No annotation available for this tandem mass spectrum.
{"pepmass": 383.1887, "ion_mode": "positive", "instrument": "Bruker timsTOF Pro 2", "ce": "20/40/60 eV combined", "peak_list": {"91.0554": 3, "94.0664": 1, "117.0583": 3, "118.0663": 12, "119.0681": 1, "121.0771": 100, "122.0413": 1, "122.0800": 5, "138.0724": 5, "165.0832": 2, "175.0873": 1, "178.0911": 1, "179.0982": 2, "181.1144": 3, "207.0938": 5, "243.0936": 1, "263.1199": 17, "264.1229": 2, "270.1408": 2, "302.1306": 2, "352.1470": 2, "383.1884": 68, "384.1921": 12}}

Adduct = [M+H]+
Formula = C21H23FN4O2
Smiles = CN1C(=O)CC(C(=O)N2CCN(c3ccccc3F)CC2)C1c1cccnc1
